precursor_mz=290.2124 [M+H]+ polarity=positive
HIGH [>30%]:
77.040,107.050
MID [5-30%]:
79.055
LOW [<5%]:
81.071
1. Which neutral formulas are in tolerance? C15H28FNO3 (-0.7 ppm), C11H27N7S (+0.9 ppm), C18H27NO2 (+3.3 ppm), C11H24FN7O (+8.6 ppm); 7 CHNOPSFCl formulas within 10 ppm
2. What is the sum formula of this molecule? C18H27NO2
3. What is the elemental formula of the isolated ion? C18H28NO2+
4. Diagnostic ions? 77.040 = phenyl
5. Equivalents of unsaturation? 6
6. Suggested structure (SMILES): CC1(NCc2cccc(OC3CCCC3)c2)CCOCC1
7. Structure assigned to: N-{[3-(cyclopentyloxy)phenyl]methyl}-4-methyloxan-4-amine
8. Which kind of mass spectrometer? Bruker timsTOF Pro 2
9. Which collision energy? 60 eV
10. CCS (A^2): 179.3
